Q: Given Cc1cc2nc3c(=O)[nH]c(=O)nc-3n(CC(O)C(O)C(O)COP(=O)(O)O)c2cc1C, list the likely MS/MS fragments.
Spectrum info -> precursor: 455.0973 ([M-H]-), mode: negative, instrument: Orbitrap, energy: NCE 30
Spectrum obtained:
455.0967 2 C17H20N4O9P-
255.0880 9
241.0722 6
213.0160 16
199.0004 15
138.9795 6 C2H4O5P-
96.9691 100 H2O4P-
78.9585 37 O3P-
